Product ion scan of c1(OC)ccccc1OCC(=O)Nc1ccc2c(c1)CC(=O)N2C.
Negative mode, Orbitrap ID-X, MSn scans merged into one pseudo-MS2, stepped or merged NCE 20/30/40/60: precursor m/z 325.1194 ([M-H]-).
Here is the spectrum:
108.0215 100 C6H4O2-
123.0445 29 C7H7O2-
157.0408 8 C9H5N2O-
162.0546 3
201.0658 4 C11H9N2O2-
236.0592 11
237.0669 8
251.0826 11 C15H11N2O2-
252.0903 53 C15H12N2O2-
265.0964 6
267.1132 24 C16H15N2O2-
325.1181 18 C18H17N2O4-
